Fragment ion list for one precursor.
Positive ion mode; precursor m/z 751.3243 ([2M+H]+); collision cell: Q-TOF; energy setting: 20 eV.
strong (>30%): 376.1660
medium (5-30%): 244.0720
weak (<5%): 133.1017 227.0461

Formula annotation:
C22H21N3O3
Which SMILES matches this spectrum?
Cc1ccc(C)c(C(C)NC(=O)Cn2cnc3c(oc4ccccc43)c2=O)c1
